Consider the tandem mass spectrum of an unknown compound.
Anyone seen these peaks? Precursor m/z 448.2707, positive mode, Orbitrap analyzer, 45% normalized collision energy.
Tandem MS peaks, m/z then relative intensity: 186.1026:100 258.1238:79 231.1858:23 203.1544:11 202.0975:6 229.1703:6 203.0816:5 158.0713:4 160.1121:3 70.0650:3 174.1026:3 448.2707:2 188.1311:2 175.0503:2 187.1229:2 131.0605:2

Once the [M+H]+ adduct is accounted for, M = 448.2707 - 1.0073 = 447.2634 Da.
5 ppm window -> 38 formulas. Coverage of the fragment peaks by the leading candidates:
C26H33N5O2 0.0 ppm, 100%
C23H34FN5O3 -2.6 ppm, 100%
C24H38N3O3P -3.7 ppm, 100%
Coverage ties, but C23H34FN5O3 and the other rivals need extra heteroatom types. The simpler C26H33N5O2 is right (0.0 ppm; RDBE 13).
Fragment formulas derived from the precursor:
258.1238 C14H16N3O2+, loss of C12H18N2
231.1858 C15H23N2+, loss of C11H11N3O2
203.1544 C13H19N2+, loss of C13H15N3O2
202.0975 C11H12N3O+, loss of C15H22N2O
186.1026 C11H12N3+, loss of C15H22N2O2
Parts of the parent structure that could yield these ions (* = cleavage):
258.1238 *CCCNc1nc(C(=O)OCC)nc2ccccc12
231.1858 *CCCN1CCN(c2cc(C)ccc2C)CC1
203.1544 *CN1CCN(c2cc(C)ccc2C)CC1
202.0975 *CCNc1nc(C(*)=O)nc2ccccc12
All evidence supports C26H33N5O2 with the connectivity CCOC(=O)c1nc(NCCCN2CCN(c3cc(C)ccc3C)CC2)c2ccccc2n1.
